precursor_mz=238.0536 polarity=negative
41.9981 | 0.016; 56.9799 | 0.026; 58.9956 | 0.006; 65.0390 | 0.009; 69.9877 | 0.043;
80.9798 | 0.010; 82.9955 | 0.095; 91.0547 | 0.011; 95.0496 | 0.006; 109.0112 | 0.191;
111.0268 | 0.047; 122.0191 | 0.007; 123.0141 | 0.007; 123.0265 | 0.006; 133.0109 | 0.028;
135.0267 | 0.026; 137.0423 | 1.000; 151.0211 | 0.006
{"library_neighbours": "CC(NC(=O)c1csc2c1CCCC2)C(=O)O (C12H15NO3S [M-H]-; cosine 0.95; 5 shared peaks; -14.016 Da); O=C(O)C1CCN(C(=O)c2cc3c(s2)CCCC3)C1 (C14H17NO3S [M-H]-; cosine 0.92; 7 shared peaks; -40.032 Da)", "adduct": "[M-H]-", "formula": "C11H13NO3S", "precursor_ion": "C11H12NO3S-", "fragments": "137.0423 C8H9S-; 111.0268 C6H7S-; 109.0112 C6H5S-; 82.9955 C4H3S-", "smiles": "O=C(O)CNC(=O)c1cc2c(s1)CCCC2", "instrument": "Orbitrap ID-X", "collision_energy": "NCE 60%"}
